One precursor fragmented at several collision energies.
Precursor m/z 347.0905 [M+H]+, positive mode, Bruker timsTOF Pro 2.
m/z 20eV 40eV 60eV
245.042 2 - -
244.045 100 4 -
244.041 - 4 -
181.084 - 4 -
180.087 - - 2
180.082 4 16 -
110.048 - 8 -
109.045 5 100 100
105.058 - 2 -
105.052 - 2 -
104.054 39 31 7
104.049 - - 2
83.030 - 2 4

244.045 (C10H11FNO3S+) dominates at low energy and 109.045 (C7H6F+) at high energy.
FRAGMENTS	244.045 C10H11FNO3S+; 180.082 C10H11FNO+; 109.045 C7H6F+; 104.054 C4H10NS+
FORMULA	C14H19FN2O3S2
SMILES	O=C(Cc1ccc(F)cc1)NCCS(=O)(=O)N1CCSCC1
